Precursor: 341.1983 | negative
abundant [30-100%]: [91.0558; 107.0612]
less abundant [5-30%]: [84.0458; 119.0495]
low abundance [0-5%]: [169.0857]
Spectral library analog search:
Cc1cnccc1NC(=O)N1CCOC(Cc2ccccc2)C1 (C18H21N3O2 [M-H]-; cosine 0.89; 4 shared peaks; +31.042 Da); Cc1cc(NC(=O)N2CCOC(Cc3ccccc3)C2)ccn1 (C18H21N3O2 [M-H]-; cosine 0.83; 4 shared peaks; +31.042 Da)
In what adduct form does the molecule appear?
[M-H]-
Molecular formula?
C19H26N4O2
Double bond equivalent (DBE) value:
9
What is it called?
2-benzyl-N-[3-(5-methyl-1H-pyrazol-4-yl)propyl]morpholine-4-carboxamide
Can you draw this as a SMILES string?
Cc1[nH]ncc1CCCNC(=O)N1CCOC(Cc2ccccc2)C1
Instrument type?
Bruker timsTOF Pro 2
Energy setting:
60 eV
Collision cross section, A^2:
182.8
